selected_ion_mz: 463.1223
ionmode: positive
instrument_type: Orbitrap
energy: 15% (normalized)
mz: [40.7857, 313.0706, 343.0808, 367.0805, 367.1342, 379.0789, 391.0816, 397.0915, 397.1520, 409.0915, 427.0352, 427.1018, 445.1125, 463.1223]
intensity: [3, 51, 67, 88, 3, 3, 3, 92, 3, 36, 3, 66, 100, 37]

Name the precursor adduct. [M+H]+
Give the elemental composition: C22H22O11
Report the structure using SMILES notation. COc1cc2oc(-c3ccc(O)c(O)c3)cc(=O)c2c(O)c1C1OC(CO)C(O)C(O)C1O
What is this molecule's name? Swertiajaponin
Source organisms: Swertia japonica, Swertia leducii, Knautia montana and others
